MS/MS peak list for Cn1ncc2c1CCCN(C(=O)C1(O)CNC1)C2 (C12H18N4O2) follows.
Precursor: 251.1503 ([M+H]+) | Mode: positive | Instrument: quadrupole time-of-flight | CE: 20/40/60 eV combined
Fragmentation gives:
- S (over 30%): 109.0764 [C6H9N2+] / 180.1136 [C9H14N3O+] / 251.1505 [C12H19N4O2+]
- M (5 to 30%): 72.0445 [C3H6NO+] / 95.0604 [C5H7N2+] / 123.0921 [C7H11N2+] / 135.0926 [C8H11N2+] / 137.1074 [C8H13N2+] / 150.1034 [C8H12N3+] / 152.1184 [C8H14N3+] / 154.1338 / 164.1188 [C9H14N3+] / 166.1346 [C9H16N3+] / 205.1452 [C11H17N4+] / 206.1303 [C11H16N3O+] / 222.1239 [C11H16N3O2+]
CCS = 152.8
